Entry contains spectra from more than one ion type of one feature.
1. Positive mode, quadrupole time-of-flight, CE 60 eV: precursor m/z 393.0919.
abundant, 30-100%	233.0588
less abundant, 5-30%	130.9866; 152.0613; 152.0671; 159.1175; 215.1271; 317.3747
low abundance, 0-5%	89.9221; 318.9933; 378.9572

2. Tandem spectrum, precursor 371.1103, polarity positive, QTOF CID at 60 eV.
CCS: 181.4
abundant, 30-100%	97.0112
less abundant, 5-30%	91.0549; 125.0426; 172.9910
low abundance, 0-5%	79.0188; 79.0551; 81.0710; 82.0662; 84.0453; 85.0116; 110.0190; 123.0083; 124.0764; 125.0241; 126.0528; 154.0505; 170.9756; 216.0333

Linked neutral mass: 370.1027 from 393.0919 as [M+Na]+, 370.1030 from 371.1103 as [M+H]+
Formula	C16H22N2O4S2
Fragments	from the [M+H]+ precursor, 216.0333 C8H10NO4S+, 172.9910 C6H5O4S+, 125.0426 C7H9S+, 97.0112 C5H5S+
Smiles	Cc1oc(C(=O)N(C)C(C)Cc2ccsc2)cc1S(=O)(=O)N(C)C
